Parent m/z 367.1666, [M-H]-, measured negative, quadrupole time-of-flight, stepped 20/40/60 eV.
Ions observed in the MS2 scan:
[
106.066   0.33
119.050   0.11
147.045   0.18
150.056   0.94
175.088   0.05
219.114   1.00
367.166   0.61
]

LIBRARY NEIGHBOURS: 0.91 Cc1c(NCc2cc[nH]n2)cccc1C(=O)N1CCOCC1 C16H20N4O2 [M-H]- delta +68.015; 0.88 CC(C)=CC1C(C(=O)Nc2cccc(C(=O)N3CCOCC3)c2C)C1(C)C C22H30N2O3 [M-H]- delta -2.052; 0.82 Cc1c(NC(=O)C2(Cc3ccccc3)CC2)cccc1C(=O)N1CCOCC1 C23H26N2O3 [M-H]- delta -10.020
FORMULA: C21H24N2O4
PRECURSOR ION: C21H23N2O4-
FRAGMENTS: 219.114 C12H15N2O2-, 175.088 C10H11N2O-, 147.045 C9H7O2-, 119.050 C8H7O-, 106.066 C7H8N-
SMILES: c1cc(NC(=O)CCc2ccccc2O)c(C)c(C(=O)N2CCOCC2)c1
